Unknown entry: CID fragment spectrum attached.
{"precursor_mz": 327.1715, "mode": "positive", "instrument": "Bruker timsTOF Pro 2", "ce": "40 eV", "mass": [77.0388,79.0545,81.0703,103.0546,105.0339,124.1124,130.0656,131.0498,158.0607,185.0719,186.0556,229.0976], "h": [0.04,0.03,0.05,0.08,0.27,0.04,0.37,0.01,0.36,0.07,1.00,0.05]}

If [M+H]+ is correct, the neutral compound is 327.1715 - 1.0073 = 326.1642 Da.
The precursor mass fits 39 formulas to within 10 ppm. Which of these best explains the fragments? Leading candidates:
C12H22N8OS +1.5 ppm, 53%
C10H24FN6O3P +3.3 ppm, 68%
C19H22N2O3 +3.6 ppm, 100%
C9H20F2N8O3 +4.8 ppm, 65%
C12H19FN8O2 +8.3 ppm, 55%
Note: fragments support C19H22N2O3 best. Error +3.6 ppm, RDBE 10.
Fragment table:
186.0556 C11H8NO2+, loss of C8H15NO
185.0719 C11H9N2O+, loss of C8H14O2
158.0607 C10H8NO+, loss of C9H15NO2
130.0656 C9H8N+, loss of C10H15NO3
105.0339 C7H5O+, loss of C12H18N2O2
Product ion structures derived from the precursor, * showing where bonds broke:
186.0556 *C(=O)c1nc(C)oc1-c1ccccc1
158.0607 *c1nc(C)oc1-c1ccccc1
Formula C19H22N2O3 - structure Cc1nc(C(=O)N2CCOC3(CCCC3)C2)c(-c2ccccc2)o1.
